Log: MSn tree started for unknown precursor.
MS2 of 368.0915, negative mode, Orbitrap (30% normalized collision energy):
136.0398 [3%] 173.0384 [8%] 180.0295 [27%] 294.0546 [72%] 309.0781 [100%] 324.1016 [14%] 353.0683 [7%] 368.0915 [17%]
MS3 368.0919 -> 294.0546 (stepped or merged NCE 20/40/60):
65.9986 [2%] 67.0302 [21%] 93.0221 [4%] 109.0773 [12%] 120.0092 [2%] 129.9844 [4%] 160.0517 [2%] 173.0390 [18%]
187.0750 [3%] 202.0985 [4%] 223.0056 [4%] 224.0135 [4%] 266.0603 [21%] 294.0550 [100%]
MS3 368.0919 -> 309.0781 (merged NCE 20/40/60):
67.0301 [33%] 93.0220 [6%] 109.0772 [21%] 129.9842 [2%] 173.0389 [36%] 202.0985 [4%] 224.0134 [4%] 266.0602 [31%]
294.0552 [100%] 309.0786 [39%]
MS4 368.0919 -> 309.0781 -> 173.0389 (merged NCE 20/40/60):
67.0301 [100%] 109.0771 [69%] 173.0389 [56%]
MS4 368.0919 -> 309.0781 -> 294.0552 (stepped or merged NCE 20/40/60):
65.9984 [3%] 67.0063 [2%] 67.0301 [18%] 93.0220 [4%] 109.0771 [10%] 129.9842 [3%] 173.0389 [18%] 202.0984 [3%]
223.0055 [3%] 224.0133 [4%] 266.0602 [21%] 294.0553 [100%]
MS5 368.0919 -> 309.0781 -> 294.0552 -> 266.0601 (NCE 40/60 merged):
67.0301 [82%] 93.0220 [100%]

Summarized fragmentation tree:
C15H18N3O6S- -(C3H6O2)-> C12H12N3O4S-
So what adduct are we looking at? [M-H]-
Which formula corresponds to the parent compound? C15H19N3O6S
Structure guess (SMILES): N(c1cc(C(=O)O)cc(OC)c1OC)S(=O)(=O)c1cnn(C(C)C)c1
